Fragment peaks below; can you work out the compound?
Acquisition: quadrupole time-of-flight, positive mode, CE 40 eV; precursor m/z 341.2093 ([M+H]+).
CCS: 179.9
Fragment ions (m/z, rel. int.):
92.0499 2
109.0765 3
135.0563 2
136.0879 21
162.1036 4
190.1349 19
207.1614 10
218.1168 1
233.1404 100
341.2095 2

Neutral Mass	340.2012
Precursor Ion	C18H25N6O+
Fragments	233.1404 C12H17N4O+; 207.1614 C11H19N4+; 190.1349 C11H16N3+; 162.1036 C9H12N3+; 136.0879 C7H10N3+
Formula	C18H24N6O
Rdbe	10
Groups	aniline nitrogen, urea, pyridine, piperidine, pyrimidine
Smiles	CCc1cc(N2CCC(NC(=O)NCc3ccncc3)CC2)ncn1
